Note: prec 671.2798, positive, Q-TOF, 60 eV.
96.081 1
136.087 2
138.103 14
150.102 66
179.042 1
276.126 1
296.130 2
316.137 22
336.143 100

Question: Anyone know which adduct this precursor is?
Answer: [2M+H]+
Question: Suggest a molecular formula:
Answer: C16H16F3N5
Question: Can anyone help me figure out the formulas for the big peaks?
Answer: 336.143 C16H17F3N5+, 316.137 C16H16F2N5+, 150.102 C8H12N3+, 138.103 C7H12N3+
Question: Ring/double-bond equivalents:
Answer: 10
Question: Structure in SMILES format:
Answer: FC(F)(F)c1ccc(C#N)cc1NCc1nnc2n1CCCCC2
